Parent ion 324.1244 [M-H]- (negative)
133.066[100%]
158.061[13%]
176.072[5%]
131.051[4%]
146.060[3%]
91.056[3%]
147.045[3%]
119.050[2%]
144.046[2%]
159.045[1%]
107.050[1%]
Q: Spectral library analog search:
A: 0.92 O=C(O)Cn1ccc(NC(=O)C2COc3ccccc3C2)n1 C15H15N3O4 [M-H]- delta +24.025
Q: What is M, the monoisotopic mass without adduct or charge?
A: 325.1314
Q: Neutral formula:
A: C19H19NO4
Q: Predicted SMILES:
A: O=C(O)c1cccc(CCNC(=O)C2COc3ccccc3C2)c1
Q: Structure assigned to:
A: 3-{2-[(3,4-dihydro-2H-1-benzopyran-3-yl)formamido]ethyl}benzoic acid
Q: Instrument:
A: Bruker timsTOF Pro 2
Q: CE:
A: 40 eV
Q: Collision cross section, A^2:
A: 179.1
